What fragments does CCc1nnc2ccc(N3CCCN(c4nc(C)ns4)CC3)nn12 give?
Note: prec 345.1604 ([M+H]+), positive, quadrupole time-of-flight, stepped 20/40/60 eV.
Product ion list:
High	345.161
Mid	272.163	204.125	202.109	176.094	149.083
Low	190.109	182.075
